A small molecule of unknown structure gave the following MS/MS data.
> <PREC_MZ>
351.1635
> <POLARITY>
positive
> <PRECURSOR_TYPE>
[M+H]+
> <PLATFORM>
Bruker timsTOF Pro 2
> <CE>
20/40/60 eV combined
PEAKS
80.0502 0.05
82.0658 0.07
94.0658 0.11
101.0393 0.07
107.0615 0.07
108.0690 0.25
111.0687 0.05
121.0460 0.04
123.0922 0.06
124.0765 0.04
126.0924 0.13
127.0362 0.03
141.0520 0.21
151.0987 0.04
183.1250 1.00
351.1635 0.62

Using [M+H]+, the arithmetic 351.1635 - 1.0073 gives 350.1562 Da for M.
Elemental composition C17H20F2N4O2 (+2.3 ppm, RDBE 9), picked from 60 formulas within 10 ppm.
Product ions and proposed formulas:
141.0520 C8H7F2+, loss of C9H14N4O2
127.0362 C7H5F2+, loss of C10H16N4O2
126.0924 C7H12NO+, loss of C10H9F2N3O
82.0658 C5H8N+, loss of C12H13F2N3O2
Explained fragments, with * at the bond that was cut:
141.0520 *CCc1cccc(F)c1F
127.0362 *Cc1cccc(F)c1F
The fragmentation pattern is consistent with COC1CN(C(=O)CCc2cccc(F)c2F)CC1c1cn(C)nn1, formula C17H20F2N4O2.
